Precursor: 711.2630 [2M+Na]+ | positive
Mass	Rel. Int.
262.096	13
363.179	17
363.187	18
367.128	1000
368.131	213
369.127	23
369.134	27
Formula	C18H20N2O5
Precursor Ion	C36H40N4NaO10+
Fragments	367.128 C18H20N2NaO5+
Instrument	Bruker timsTOF Pro 2
Collision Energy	20/40/60 eV combined
Ccs	269.1
